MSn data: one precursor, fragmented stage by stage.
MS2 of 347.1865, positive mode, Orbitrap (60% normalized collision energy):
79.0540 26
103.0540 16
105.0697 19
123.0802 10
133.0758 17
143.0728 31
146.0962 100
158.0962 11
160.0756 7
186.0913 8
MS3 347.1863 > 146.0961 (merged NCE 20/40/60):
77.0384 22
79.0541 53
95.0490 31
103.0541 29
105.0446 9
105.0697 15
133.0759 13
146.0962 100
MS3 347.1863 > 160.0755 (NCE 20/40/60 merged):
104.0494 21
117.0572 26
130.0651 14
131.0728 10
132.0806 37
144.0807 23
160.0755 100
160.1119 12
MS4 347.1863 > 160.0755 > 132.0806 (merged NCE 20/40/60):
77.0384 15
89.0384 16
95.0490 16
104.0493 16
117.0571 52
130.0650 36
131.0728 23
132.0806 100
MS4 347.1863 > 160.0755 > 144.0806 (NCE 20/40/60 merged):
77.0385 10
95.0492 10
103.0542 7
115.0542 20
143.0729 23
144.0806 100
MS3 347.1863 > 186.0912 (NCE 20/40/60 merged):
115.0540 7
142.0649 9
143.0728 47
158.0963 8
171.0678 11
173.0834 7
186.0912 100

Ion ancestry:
C21H23N4O+ -(C11H13N3)-> C10H10NO+ -(CO)-> C9H10N+
C21H23N4O+ -(C11H13N3)-> C10H10NO+ -(O)-> C10H10N+
- Adduct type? [M+H]+
- Neutral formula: C21H22N4O
- Elucidated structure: CCc1ccc(-n2nnc(C(=O)N3CCCc4ccccc43)c2C)cc1
